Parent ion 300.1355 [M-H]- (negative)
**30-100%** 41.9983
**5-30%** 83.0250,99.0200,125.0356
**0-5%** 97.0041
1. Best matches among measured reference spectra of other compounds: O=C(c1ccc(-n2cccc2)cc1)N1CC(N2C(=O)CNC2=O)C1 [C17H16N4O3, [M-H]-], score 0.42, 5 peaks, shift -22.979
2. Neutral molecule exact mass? 301.1426
3. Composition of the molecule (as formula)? C16H19N3O3
4. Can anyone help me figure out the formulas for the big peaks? 125.0356 C5H5N2O2-; 99.0200 C3H3N2O2-; 97.0041 C3HN2O2-; 83.0250 C3H3N2O-; 41.9983 CNO-
5. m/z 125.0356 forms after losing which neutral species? C11H13NO
6. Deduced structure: CCCc1ccc(C(=O)N2CC(N3C(=O)CNC3=O)C2)cc1
7. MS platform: Orbitrap ID-X
8. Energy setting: 60% (normalized)
